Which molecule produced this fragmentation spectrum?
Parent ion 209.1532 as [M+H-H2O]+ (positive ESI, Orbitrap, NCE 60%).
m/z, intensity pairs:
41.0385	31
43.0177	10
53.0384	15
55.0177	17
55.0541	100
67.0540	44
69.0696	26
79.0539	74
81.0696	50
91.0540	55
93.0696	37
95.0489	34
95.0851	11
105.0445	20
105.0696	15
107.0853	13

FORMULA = C13H22O3
CLASS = Fatty alcohols
NAME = (2S)-2-[(6S)-7-hydroxy-6-methyloctyl]-2H-furan-5-one
SMILES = CC(O)C(C)CCCCCC1C=CC(=O)O1
